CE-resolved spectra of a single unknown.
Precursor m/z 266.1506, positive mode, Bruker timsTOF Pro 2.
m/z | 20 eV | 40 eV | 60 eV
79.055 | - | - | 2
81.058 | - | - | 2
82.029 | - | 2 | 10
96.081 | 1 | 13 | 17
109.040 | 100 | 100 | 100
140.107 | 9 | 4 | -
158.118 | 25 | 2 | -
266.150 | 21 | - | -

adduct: [M+H]+
fragments: 158.118 C8H16NO2+, 109.040 C5H5N2O+, 96.081 C6H10N+
formula: C13H19N3O3
smiles: Cc1[nH]ncc1C(=O)N1CCCC(CCC(=O)O)C1
name: 3-[1-(5-methyl-1H-pyrazole-4-carbonyl)piperidin-3-yl]propanoic acid
